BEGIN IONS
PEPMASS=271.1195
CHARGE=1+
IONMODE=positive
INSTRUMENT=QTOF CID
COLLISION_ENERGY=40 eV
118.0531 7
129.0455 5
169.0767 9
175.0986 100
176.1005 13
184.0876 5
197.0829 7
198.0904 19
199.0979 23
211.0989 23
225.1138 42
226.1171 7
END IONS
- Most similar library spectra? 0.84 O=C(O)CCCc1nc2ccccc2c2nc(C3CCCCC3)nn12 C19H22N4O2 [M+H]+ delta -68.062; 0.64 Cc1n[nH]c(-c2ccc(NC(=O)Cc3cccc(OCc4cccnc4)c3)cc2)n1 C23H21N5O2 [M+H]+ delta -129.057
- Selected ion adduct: [M+H]+
- What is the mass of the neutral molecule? 270.1117
- Best-fit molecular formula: C14H14N4O2
- Can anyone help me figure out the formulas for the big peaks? 225.1138 C13H13N4+, 211.0989 C12H11N4+, 199.0979 C11H11N4+, 197.0829 C11H9N4+
- Unsaturation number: 10
- Detected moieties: carboxylic acid; benzene ring; pyrimidine
- Give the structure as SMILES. Cc1nc2c3ccccc3nc(CCCC(=O)O)n2n1
